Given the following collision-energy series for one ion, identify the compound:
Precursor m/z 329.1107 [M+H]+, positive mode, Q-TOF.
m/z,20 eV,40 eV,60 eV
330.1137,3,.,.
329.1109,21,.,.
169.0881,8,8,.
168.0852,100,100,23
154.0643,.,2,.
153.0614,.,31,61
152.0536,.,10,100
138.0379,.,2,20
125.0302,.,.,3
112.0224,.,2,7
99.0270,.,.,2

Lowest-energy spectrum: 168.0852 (C9H14NS+) on top. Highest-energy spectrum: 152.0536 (C8H10NS+) on top.
Question: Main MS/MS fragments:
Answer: 168.0852 C9H14NS+, 153.0614 C8H11NS+, 152.0536 C8H10NS+, 138.0379 C7H8NS+
Question: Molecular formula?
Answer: C13H20N4O2S2
Question: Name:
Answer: N-[1-(4-tert-butyl-1,3-thiazol-2-yl)ethyl]-1-methyl-1H-pyrazole-4-sulfonamide
Question: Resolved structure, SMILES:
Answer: c1(S(=O)(=O)NC(C)c2nc(C(C)(C)C)cs2)cnn(C)c1
